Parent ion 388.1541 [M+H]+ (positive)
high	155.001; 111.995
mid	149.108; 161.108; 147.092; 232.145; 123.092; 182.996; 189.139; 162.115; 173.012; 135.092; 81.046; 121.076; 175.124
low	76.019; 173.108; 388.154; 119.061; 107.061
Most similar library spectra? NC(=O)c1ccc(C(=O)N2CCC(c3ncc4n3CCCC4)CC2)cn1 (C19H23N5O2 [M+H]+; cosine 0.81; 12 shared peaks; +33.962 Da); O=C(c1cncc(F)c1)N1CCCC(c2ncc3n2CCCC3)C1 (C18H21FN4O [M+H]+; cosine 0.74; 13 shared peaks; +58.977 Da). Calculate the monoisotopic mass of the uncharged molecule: 387.1462. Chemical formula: C19H22ClN5O2. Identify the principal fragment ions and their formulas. 232.145 C13H18N3O+, 182.996 C7H4ClN2O2+, 161.108 C10H13N2+, 155.001 C6H4ClN2O+, 149.108 C9H13N2+, 147.092 C9H11N2+, 123.092 C7H11N2+, 111.995 C5H3ClN+. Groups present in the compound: amide, pyridine, piperidine, imidazole, aryl chloride. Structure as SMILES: O=C(N)c1cnc(C(=O)N2CCC(c3ncc4n3CCCC4)CC2)c(Cl)c1. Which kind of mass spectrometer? Bruker timsTOF Pro 2. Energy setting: 60 eV. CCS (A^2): 192.8.
